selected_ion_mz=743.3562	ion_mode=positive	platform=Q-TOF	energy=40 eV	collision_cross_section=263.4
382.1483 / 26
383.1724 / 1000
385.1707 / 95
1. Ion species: [2M+Na]+
2. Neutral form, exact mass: 360.1831
3. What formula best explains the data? C15H28N4O4S
